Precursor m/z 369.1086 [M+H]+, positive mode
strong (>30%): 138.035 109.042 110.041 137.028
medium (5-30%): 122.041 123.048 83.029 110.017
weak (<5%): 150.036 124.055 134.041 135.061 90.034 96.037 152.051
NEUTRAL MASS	368.1006
FORMULA	C17H18F2N2O3S
PRECURSOR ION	C17H19F2N2O3S+
FRAGMENTS	138.035 C7H5FNO+
SMILES	O=S(C)(=O)Nc1ccc(F)cc1C(=O)NC(C)Cc1ccccc1F
INSTRUMENT	Bruker timsTOF Pro 2
COLLISION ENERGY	60 eV
CCS	175.8
